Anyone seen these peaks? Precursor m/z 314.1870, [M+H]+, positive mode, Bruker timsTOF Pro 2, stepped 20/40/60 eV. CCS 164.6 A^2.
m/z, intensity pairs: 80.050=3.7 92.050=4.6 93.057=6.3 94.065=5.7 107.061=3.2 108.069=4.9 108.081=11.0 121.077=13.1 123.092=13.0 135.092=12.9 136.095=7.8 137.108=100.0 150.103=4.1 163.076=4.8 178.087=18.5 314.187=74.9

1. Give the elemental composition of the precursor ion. C18H24N3O2+
2. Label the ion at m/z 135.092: C8H11N2+
3. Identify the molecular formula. C18H23N3O2
4. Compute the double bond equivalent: 9
5. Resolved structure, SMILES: CN(C)c1ccc(CNCc2cccc3c2OCCCO3)cn1
6. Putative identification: 5-({[(3,4-dihydro-2H-1,5-benzodioxepin-6-yl)methyl]amino}methyl)-N,N-dimethylpyridin-2-amine
